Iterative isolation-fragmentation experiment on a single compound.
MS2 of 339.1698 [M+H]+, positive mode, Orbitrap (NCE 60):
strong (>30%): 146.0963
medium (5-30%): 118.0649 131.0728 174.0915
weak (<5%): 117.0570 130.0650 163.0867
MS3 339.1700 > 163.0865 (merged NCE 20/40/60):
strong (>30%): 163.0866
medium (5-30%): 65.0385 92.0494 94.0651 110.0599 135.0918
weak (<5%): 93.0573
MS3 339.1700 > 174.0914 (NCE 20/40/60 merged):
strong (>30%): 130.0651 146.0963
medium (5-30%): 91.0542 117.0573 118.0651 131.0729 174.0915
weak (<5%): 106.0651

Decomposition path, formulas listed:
C20H23N2O3+ -(C11H12O2)-> C9H11N2O+
C20H23N2O3+ -(C9H11NO2)-> C11H12NO+
formula: C20H22N2O3
smiles: C1CCC(=O)N(CC(=O)NCCOc2ccccc2)c2ccccc21
